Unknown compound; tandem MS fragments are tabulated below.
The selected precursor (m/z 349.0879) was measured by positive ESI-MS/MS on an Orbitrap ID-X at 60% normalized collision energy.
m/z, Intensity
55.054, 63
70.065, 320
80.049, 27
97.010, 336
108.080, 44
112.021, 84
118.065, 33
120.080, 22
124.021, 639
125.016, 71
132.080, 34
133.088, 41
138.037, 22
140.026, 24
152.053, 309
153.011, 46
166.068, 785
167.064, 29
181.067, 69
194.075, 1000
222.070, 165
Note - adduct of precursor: [M+H]+. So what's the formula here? C16H17ClN4OS. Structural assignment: N(C(=O)CSc1ccc(N2CCCC2)nn1)c1ccc(Cl)cc1. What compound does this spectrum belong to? N~1~-(4-CHLOROPHENYL)-2-{[6-(1-PYRROLIDINYL)-3-PYRIDAZINYL]SULFANYL}ACETAMIDE.
